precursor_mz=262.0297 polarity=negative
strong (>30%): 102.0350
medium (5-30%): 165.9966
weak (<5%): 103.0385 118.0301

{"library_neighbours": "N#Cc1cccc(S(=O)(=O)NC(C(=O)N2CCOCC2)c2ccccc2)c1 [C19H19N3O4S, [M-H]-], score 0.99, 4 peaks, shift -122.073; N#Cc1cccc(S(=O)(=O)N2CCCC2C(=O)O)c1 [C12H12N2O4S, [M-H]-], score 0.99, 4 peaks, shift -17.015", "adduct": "[M-H]-", "candidate_formulas": "C11H9N3O3S (+2.0 ppm), C10H11ClFNO4 (+3.5 ppm), C8H16ClF2NS2 (-4.2 ppm); 36 CHNOPSFCl formulas within 10 ppm", "formula": "C11H9N3O3S", "smiles": "Cc1cc(NS(=O)(=O)c2cccc(C#N)c2)no1", "instrument": "Bruker timsTOF Pro 2", "collision_energy": "40 eV", "ccs": "155.7"}
